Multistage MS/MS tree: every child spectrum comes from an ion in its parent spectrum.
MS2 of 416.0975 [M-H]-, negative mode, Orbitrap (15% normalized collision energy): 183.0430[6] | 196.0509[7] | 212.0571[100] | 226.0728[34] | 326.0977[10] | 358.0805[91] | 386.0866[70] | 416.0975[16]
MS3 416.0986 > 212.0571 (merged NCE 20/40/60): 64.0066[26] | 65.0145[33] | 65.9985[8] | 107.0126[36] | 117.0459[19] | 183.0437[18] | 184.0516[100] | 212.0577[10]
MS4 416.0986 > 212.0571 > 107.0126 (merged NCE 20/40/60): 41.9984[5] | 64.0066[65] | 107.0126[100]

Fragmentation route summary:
C19H13F3N5O3- -(C9H7F3O2)-> C10H6N5O-
Formula	C19H14F3N5O3
Smiles	c1cc(OC(F)(F)F)ccc1C(O)Cn1cnc2c(nnn2-c2ccccc2)c1=O
